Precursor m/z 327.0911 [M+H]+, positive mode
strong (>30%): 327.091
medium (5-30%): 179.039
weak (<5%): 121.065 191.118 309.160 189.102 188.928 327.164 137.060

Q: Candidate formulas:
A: C16H14N4O2S (+0.2 ppm), C8H15F5N4O2S (+0.7 ppm), C7H14F4N4O6 (-3.4 ppm), C13H12F2N4O4 (+3.6 ppm); 40 CHNOPSFCl formulas within 5 ppm
Q: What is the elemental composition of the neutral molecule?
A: C16H14N4O2S
Q: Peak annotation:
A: 179.039 C7H7N4S+; 121.065 C8H9O+
Q: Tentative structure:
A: COc1ccc(CC(=O)Nc2nnc(-c3cccnc3)s2)cc1
Q: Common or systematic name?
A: EiM08-38386
Q: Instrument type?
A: Orbitrap ID-X
Q: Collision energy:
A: NCE 20
